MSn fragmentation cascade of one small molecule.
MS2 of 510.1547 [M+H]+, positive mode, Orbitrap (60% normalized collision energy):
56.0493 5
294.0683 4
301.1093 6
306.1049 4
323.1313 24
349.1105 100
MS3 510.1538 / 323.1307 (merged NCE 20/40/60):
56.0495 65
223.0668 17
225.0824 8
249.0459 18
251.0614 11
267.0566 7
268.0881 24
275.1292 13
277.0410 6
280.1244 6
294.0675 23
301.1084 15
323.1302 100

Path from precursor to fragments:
C26H20F4N5O2+, minus C8H4F3NO gives C18H16FN4O+
FORMULA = C26H19F4N5O2
SMILES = Cc1cnc(-c2ccc(-c3ccc(NC(=O)Nc4cccc(C(F)(F)F)c4)cc3F)c3c2C(=O)NC3)[nH]1
